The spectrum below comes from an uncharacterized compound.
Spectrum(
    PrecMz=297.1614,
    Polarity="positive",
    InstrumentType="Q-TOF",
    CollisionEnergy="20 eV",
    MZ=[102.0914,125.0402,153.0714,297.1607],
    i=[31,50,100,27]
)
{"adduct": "[M+H]+", "neutral_mass": "296.1536", "precursor_ion": "C15H22FN2O3+", "fragments": "153.0714 C9H10FO+; 125.0402 C7H6FO+; 102.0914 C5H12NO+", "formula": "C15H21FN2O3", "groups": "urea, benzene ring, aryl fluoride", "smiles": "CCOc1ccc(CNC(=O)NCC2CCOC2)cc1F"}
